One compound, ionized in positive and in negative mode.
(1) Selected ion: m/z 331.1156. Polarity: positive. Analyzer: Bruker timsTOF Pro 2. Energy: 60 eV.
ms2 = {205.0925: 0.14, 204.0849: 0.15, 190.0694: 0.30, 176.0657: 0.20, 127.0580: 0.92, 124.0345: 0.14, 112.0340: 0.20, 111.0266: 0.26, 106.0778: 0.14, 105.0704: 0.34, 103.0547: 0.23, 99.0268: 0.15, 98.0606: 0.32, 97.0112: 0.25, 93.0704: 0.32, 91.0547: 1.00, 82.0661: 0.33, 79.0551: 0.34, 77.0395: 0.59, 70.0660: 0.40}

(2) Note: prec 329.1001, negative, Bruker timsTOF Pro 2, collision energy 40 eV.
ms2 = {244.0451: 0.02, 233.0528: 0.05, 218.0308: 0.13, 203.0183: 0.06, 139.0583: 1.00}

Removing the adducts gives 330.1083 from 331.1156 as [M+H]+; 330.1074 from 329.1001 as [M-H]-.
1. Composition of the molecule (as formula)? C14H22N2O3S2
2. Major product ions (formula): from the [M+H]+ precursor, 127.0580 C7H11S+; 124.0345 C7H8S+; 98.0606 C5H8NO+; 82.0661 C5H8N+; 70.0660 C4H8N+
3. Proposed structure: CNC(=O)C1CCN(S(=O)(=O)c2ccc(C(C)(C)C)s2)C1
4. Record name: 1-[(5-tert-butylthiophen-2-yl)sulfonyl]-N-methylpyrrolidine-3-carboxamide
